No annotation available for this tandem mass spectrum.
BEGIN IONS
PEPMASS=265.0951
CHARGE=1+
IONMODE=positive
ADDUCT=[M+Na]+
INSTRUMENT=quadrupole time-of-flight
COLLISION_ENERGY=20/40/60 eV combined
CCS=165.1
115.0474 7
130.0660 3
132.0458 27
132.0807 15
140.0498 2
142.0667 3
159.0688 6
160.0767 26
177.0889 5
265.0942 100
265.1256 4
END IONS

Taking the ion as [M+Na]+, the neutral mass is 265.0951 - 22.9892 = 242.1059 Da.
Entry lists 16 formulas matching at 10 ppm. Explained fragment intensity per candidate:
C7H14N8S -1.4 ppm, 100%
C14H14N2O2 +1.5 ppm, 100%
C6H18N4O4S +4.1 ppm, 84%
C7H11FN8O +7.8 ppm, 100%
Peak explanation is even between C14H14N2O2 and C7H14N8S. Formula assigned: C14H14N2O2 (+1.5 ppm, RDBE 9).
Main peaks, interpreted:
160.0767 C10H10NO+, loss of C4H4NNaO
159.0688 C10H9NO+, loss of C4H5NNaO
142.0667 C10H8N+, loss of C4H6NNaO2
132.0807 C9H10N+, loss of C5H4NNaO2
132.0458 C8H6NO+, loss of C6H8NNaO
Putative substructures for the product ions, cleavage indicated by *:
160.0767 *C(=O)N1CCCc2ccccc21
159.0688 *C(=O)N1CCCc2ccccc21
132.0807 *N1CCCc2ccccc21
Confirmed: Cc1cc(C(=O)N2CCCc3ccccc32)no1 (C14H14N2O2).
